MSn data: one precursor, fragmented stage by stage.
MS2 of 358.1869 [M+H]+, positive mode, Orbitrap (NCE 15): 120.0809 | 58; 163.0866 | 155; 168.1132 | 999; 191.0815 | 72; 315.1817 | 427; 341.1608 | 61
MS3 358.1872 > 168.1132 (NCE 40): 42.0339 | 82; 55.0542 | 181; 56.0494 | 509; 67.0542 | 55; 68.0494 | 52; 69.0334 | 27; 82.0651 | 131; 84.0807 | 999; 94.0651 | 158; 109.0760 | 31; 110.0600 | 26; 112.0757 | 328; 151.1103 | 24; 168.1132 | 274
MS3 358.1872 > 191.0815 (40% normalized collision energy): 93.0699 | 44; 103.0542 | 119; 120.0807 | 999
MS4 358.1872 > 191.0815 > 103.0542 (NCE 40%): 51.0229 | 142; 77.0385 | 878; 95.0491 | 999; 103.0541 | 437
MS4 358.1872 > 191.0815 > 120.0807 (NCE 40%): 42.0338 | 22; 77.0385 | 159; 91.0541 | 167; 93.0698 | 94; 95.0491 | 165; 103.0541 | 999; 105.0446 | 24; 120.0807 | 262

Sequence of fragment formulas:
C18H24N5O3+ -(C10H10N2O2)-> C8H14N3O+
C18H24N5O3+ -(C8H13N3O)-> C10H11N2O2+ -(C2H4N2O2)-> C8H7+
C18H24N5O3+ -(C8H13N3O)-> C10H11N2O2+ -(C2HNO2)-> C8H10N+
Molecular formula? C18H23N5O3. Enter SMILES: o1nc(C)nc1C1CCN(C(=O)C(Cc2ccccc2)NC(N)=O)CC1.
